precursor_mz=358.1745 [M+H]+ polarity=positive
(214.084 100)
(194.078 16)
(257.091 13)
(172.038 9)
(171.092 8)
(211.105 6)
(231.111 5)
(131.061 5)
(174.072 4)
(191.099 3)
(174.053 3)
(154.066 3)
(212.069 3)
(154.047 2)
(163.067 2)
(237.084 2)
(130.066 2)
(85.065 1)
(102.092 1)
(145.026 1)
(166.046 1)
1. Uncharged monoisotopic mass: 357.1664
2. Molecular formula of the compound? C17H22F3N3O2
3. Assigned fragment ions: 257.091 C12H12F3N2O+; 214.084 C11H11F3N+; 172.038 C8H5F3N+
4. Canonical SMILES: O=C(NC1CCOCC1)NC1CCN(c2ccccc2C(F)(F)F)C1
5. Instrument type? Bruker timsTOF Pro 2
6. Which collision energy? 40 eV
7. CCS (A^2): 179.8
